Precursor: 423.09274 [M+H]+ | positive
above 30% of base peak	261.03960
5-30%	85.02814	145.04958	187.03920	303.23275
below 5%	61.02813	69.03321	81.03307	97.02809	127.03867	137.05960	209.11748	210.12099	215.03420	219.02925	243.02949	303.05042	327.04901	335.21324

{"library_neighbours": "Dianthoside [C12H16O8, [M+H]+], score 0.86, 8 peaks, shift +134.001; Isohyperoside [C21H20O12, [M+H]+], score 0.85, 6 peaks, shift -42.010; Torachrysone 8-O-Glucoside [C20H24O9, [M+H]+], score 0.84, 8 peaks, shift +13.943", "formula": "C19H18O11", "fragments": "261.03960 C13H9O6+; 243.02949 C13H7O5+; 215.03420 C12H7O4+; 145.04958 C6H9O4+; 85.02814 C4H5O2+", "rdbe": "11", "class": "Benzopyrans / 1-benzopyrans", "smiles": "O=c1c2c(O)cc(OC3OC(CO)C(O)C(O)C3O)cc2oc2c(O)ccc(O)c12", "instrument": "Orbitrap ID-X", "collision_energy": "stepped or merged NCE 15/20/60"}
